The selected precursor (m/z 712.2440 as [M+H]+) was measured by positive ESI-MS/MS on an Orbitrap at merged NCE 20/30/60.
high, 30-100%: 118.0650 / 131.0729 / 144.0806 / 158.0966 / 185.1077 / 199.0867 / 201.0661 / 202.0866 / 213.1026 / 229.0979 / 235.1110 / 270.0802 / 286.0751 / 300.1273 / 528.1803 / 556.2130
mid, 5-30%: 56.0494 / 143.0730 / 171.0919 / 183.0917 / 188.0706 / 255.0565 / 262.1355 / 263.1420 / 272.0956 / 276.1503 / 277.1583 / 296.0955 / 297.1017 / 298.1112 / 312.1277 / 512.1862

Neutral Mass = 711.2379
Precursor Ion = C39H40Cl2N5O4+
Fragments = 286.0751 C15H13ClN3O+; 213.1026 C13H13N2O+; 199.0867 C12H11N2O+; 185.1077 C12H13N2+; 118.0650 C8H8N+
Formula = C39H39Cl2N5O4
Rdbe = 22
Class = Organoheterocyclic compounds > Indoles and derivatives > Indolecarboxylic acids and derivatives
Groups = carboxylic acid, lactam, benzene ring, indole, pyrazole, aryl chloride
Smiles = Cc1cc(OCCCc2c3n(c4c(-c5c(C)nn(C)c5C)c(Cl)ccc24)C(C)CN(c2cn(C)c4ccc(C(=O)O)cc24)C3=O)cc(C)c1Cl
